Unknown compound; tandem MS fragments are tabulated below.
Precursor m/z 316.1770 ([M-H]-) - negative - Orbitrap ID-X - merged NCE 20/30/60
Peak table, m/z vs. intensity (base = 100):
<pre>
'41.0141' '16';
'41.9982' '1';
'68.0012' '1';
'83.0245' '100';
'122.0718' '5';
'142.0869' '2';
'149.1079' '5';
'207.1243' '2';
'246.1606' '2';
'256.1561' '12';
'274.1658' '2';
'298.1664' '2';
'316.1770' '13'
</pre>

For [M-H]- the neutral molecule weighs 316.1770 + 1.0073 = 317.1843.
Got 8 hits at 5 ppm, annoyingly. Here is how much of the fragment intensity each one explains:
C11H24ClN9 -0.1 ppm, 19%
C11H23F4N5O +1.3 ppm, 21%
C16H23N5O2 -2.8 ppm, 100%
C16H23N5O2 explains the most fragment signal, so it is taken as the formula (-2.8 ppm, 8 rings plus double bonds).
Explained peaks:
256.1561 C14H18N5-, loss of C2H4O2
149.1079 C9H13N2-, loss of C7H9N3O2
122.0718 C6H8N3-, loss of C10H14N2O2
83.0245 C3H3N2O-, loss of C13H19N3O
41.0141 CHN2-, loss of C15H21N3O2
Structural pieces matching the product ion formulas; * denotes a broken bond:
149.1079 *c1cc(C2CCCCC2)[nH]n1
83.0245 *c1noc(C)n1
On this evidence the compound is 3-cyclohexyl-N-[2-(5-methyl-1,2,4-oxadiazol-3-yl)propan-2-yl]-1H-pyrazole-5-carboxamide (C16H23N5O2), SMILES Cc1nc(C(C)(C)NC(=O)c2cc(C3CCCCC3)[nH]n2)no1.
